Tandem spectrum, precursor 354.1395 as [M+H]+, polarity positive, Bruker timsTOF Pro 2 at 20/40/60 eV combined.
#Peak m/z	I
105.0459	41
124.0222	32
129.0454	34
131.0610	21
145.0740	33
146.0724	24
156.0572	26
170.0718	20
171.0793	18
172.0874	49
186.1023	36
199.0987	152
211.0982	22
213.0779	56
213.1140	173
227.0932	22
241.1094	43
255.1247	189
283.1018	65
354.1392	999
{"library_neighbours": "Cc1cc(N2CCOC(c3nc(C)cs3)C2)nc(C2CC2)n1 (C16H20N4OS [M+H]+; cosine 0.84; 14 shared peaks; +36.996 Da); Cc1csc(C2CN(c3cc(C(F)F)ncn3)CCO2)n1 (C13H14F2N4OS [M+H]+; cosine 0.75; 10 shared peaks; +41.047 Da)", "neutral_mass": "353.1310", "candidate_formulas": "C9H19F4N5O5 (0.0 ppm), C18H19N5OS (+3.4 ppm), C10H20F5N5OS (+3.8 ppm); 66 CHNOPSFCl formulas within 10 ppm", "formula": "C18H19N5OS", "groups": "pyridine; morpholine; thiazole; pyrimidine", "smiles": "Cc1csc(C2CN(c3cc(-c4ccncc4)nc(C)n3)CCO2)n1", "name": "2-(4-methyl-1,3-thiazol-2-yl)-4-[2-methyl-6-(pyridin-4-yl)pyrimidin-4-yl]morpholine"}
